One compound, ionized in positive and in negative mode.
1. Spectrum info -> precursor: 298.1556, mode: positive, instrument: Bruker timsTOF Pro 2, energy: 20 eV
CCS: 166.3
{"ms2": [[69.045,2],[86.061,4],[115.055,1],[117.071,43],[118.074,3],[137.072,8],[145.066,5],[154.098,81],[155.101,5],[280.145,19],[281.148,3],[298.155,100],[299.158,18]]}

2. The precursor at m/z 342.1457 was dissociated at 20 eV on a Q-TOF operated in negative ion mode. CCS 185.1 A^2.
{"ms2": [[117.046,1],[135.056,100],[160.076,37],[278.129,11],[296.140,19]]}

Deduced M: 297.1483 from 298.1556 as [M+H]+, 297.1475 from 342.1457 as [M+HCOO]-.
formula: C17H19N3O2
fragments: from the [M+H]+ precursor, 280.145 C17H18N3O+; 154.098 C7H12N3O+; 145.066 C10H9O+; 137.072 C7H9N2O+; 117.071 C9H9+
smiles: O=C(NC1CC(O)C1n1cccn1)C1Cc2ccccc2C1
